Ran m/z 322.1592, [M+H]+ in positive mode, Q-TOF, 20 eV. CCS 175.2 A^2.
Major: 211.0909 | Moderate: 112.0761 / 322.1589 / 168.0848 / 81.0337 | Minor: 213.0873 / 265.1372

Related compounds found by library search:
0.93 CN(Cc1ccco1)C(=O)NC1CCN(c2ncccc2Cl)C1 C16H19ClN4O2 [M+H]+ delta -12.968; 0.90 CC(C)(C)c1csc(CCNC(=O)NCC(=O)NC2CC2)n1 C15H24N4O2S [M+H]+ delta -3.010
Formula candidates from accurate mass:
C14H17F2N7 (+1.8 ppm), C16H23N3O2S (+2.6 ppm), C11H24ClN7S (+5.2 ppm), C17H24NO3P (+7.9 ppm); 33 CHNOPSFCl formulas within 10 ppm
Q: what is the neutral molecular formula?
C16H23N3O2S
Functional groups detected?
urea, furan, thiazole
Identify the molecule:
1-[2-(4-tert-butyl-1,3-thiazol-2-yl)ethyl]-3-[(furan-2-yl)methyl]-3-methylurea
Elucidated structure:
CN(Cc1ccco1)C(=O)NCCc1nc(C(C)(C)C)cs1
